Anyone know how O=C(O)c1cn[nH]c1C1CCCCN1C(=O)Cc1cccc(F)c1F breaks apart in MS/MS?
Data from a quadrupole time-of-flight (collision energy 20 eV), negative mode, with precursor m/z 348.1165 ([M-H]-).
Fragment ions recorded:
Peak m/z: 150.103 155.044 194.093 203.082 282.105 302.112 348.116
intensity: 5 38 100 4 9 24 5
ion: [C8H12N3-] - [C9H12N3O2-] [C11H11N2O2-] [C16H13FN3O-] [C16H14F2N3O-] [C17H16F2N3O3-]
